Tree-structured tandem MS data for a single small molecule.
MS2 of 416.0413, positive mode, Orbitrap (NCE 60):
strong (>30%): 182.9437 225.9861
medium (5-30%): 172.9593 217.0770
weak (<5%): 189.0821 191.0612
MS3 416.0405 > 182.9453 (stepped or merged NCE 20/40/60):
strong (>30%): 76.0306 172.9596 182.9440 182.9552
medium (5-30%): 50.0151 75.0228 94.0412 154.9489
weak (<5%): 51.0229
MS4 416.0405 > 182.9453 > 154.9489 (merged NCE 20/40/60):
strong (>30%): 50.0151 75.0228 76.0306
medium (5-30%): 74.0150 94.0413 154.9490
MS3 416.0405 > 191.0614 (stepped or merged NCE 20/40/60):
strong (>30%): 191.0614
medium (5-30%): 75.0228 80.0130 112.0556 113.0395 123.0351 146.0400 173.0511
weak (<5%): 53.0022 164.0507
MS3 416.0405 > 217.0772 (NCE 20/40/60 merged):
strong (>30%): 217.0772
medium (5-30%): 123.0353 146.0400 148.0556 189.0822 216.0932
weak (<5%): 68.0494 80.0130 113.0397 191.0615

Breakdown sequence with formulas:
C19H16BrFN3O2+ -(C9H8BrNO)-> C10H8FN2O+
C19H16BrFN3O2+ -(C7H6BrNO)-> C12H10FN2O+
Adduct	[M+H]+
Formula	C19H15BrFN3O2
Smiles	O=C(NCCn1nc(-c2ccc(F)cc2)ccc1=O)c1cccc(Br)c1
